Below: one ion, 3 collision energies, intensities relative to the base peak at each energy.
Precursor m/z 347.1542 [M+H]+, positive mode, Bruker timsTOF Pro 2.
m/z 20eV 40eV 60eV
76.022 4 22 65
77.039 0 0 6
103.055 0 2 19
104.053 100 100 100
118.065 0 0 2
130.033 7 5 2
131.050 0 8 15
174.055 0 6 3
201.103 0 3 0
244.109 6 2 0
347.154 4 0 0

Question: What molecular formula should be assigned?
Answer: C17H22N4O2S
Question: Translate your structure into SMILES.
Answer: CCc1noc(-c2ccc(CCNC(=O)N3CCSCC3)cc2)n1
